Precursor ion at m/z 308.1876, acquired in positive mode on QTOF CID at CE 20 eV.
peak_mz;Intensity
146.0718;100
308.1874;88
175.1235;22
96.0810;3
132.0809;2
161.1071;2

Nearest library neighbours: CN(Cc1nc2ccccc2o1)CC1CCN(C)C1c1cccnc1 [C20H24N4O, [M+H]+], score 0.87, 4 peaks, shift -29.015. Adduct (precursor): [M+H]+. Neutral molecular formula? C18H21N5. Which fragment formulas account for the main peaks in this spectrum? 175.1235 C11H15N2+; 146.0718 C8H8N3+; 96.0810 C6H10N+. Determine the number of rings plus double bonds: 11. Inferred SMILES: CN(CC1CCN(C)C1c1cccnc1)c1ncccc1C#N.
